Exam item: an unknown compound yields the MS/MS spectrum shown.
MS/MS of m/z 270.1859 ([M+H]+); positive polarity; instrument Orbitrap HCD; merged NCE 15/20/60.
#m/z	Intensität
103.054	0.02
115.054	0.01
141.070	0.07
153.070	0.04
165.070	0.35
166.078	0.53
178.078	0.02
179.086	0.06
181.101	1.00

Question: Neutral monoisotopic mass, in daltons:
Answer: 269.1780
Question: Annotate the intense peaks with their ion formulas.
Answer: 181.101 C14H13+, 179.086 C14H11+, 166.078 C13H10+, 165.070 C13H9+, 153.070 C12H9+
Question: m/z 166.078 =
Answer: C13H10+
Question: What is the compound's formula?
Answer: C18H23NO
Question: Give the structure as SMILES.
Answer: Cc1ccccc1C(OCCN(C)C)c1ccccc1
Question: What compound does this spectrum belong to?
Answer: Lopac-O-3752
